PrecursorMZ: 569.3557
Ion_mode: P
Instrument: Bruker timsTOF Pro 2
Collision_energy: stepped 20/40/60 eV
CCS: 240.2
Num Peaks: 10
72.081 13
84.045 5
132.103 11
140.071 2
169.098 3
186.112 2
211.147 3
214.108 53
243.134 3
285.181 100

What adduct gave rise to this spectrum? [2M+H]+. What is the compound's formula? C14H24N2O4. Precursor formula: C28H49N4O8+. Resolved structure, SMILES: CCOC(=O)CN(CC)C(=O)C1CC(=O)N(C(C)C)C1.
